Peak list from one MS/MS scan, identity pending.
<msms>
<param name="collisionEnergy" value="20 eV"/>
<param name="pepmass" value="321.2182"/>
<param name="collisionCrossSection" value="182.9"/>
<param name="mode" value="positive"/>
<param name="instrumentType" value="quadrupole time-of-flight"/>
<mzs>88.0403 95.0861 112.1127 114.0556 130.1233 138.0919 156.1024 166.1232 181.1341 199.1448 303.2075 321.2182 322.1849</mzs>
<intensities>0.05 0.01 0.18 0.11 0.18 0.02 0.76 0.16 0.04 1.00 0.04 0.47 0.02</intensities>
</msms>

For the [M+H]+ case the neutral comes to 321.2182 - 1.0073 = 320.2109 Da.
10 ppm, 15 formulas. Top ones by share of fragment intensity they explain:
C18H28N2O3 +2.9 ppm, 97%
C12H29N6O2P +6.1 ppm, 97%
C11H25FN8O2 +7.7 ppm, 96%
Result: C18H28N2O3 (+2.9 ppm, RDBE 6). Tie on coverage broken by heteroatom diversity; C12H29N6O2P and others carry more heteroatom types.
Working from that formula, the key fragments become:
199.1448 C10H19N2O2+, loss of C8H10O
166.1232 C10H16NO+, loss of C8H13NO2
156.1024 C8H14NO2+, loss of C10H15NO
130.1233 C7H16NO+, loss of C11H13NO2
112.1127 C7H14N+, loss of C11H15NO3
In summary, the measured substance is c1(OCCNC(=O)N2CCCC(C(C)O)C2)cc(C)cc(C)c1, of composition C18H28N2O3.
